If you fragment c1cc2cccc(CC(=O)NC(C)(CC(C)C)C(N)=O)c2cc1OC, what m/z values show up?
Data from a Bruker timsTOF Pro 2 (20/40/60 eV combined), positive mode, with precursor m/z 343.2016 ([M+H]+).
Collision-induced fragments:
100.113; 100
128.064; 7
156.058; 3
171.081; 39
298.180; 30
326.173; 3
